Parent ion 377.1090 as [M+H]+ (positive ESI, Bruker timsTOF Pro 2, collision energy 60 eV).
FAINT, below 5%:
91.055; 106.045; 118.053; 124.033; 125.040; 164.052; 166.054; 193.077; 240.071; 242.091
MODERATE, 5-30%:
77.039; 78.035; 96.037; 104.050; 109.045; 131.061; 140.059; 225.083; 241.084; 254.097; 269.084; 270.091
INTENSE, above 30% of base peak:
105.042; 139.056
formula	C17H17FN4O3S
fragments	139.056 C8H8FO+; 109.045 C7H6F+; 96.037 C6H5F+
smiles	CCn1c(-c2ccccn2)nnc1S(=O)(=O)Cc1ccc(OC)c(F)c1
